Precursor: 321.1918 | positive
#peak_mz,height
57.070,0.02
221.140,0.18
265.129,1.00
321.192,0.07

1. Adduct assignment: [M+H]+
2. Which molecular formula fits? C16H24N4O3
3. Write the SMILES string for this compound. CC(C)(C)OC(=O)N1CCN(c2nc(C3CC3)cc(=O)[nH]2)CC1
4. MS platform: Orbitrap ID-X
5. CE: 15% (normalized)
